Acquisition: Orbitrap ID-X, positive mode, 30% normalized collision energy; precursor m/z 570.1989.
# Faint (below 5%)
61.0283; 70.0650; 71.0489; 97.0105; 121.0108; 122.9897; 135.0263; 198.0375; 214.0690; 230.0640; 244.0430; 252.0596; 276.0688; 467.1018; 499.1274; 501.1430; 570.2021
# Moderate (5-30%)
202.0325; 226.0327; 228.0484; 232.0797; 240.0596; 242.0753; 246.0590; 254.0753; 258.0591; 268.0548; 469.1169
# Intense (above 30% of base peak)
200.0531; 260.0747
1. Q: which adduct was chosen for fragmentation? [M+H]+
2. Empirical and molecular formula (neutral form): C31H31N5O2S2
3. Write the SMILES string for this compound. C1CCN(Cc2cnc3sc(-c4ccccc4NC(=O)c4nc(-c5ccccc5)sc4CCCOC)nc3c2)C1
